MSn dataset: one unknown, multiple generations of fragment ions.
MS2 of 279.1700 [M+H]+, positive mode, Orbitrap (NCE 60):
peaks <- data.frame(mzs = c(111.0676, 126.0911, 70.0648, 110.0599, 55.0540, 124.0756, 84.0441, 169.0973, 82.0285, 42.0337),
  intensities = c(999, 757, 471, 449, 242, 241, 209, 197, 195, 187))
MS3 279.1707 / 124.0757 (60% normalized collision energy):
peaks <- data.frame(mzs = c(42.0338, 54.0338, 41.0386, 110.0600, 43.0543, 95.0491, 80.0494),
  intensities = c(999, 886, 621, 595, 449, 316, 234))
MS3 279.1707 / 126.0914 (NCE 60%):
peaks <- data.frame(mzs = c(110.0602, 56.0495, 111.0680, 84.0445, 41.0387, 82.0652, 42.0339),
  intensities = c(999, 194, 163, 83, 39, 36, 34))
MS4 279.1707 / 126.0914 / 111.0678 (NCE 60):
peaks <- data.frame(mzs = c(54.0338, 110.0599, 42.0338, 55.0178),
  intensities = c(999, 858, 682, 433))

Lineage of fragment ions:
C15H23N2O3+, minus C8H13NO2 gives C7H10NO+
C15H23N2O3+, minus C8H11NO2 gives C7H12NO+, minus CH3 gives C6H9NO+
Q: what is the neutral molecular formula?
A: C15H22N2O3
Q: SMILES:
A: Cc1nc(C(C)C)oc1C(=O)NC1CCOC1C1CC1
